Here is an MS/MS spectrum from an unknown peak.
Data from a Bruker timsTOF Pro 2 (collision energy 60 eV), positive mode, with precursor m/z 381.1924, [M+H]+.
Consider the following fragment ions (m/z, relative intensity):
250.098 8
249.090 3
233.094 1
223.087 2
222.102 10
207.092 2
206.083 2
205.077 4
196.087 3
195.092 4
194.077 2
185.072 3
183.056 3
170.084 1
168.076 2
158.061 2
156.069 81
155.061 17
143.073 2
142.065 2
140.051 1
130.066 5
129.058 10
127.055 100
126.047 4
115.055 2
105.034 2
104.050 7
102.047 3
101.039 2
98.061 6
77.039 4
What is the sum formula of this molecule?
C21H24N4O3
Structure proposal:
COC1CC(C(=O)N2CCCC2)N(C(=O)c2cnnc(-c3ccccc3)c2)C1
